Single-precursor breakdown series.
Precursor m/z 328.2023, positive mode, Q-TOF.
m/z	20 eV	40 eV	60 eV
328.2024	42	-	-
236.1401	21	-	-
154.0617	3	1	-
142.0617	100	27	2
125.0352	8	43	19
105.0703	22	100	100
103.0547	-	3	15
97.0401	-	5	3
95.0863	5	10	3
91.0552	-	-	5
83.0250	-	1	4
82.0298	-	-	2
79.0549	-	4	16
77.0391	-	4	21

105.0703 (C8H9+) becomes the base peak at high energy, while 142.0617 (C5H8N3O2+) holds that role at low energy.
Adduct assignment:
[M+H]+
Neutral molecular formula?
C19H25N3O2
Any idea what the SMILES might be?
Cc1nnc(CC(=O)NCC2(c3ccccc3C)CCCCC2)o1
